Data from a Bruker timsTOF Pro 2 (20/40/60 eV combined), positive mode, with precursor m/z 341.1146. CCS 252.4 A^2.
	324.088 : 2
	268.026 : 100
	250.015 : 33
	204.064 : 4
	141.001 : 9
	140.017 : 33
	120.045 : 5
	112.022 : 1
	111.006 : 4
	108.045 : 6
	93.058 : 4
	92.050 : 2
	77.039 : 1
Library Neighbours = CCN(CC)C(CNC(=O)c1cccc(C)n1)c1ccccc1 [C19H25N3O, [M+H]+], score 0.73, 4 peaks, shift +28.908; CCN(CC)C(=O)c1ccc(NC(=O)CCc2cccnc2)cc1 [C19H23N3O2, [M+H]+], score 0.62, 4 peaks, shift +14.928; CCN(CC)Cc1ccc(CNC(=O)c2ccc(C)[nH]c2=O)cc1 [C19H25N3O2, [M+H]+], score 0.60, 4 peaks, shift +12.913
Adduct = [M+NH4]+
Formula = C13H16F3NO3S
Smiles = CC(C)(C)S(=O)(=O)c1ccc(NC(=O)CC(F)(F)F)cc1
